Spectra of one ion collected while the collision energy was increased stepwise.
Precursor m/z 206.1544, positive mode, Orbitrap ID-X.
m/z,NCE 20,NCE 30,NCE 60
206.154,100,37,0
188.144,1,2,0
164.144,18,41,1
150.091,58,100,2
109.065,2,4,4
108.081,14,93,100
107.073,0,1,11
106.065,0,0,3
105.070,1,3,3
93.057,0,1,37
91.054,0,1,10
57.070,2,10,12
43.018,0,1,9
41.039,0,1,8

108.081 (C7H10N+) becomes the base peak at high energy, while 206.154 (C13H20NO+) holds that role at low energy.
Question: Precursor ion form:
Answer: [M+H]+
Question: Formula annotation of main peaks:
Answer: 164.144 C11H18N+, 150.091 C9H12NO+, 108.081 C7H10N+, 107.073 C7H9N+, 57.070 C4H9+
Question: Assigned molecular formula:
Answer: C13H19NO
Question: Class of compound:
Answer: Anilides
Question: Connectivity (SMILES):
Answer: CCCCc1ccc(NC(C)=O)c(C)c1
